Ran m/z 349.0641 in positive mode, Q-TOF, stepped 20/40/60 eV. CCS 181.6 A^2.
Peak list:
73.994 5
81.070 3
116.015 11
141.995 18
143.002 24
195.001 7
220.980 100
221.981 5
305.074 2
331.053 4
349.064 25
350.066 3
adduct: [M+H]+
formula: C11H16N4O5S2
name: 2-cyclopentyl-2-[(5-methanesulfonamido-1,3,4-thiadiazol-2-yl)carbamoyl]acetic acid
smiles: C1CCC(C(C(=O)O)C(=O)Nc2nnc(NS(C)(=O)=O)s2)C1
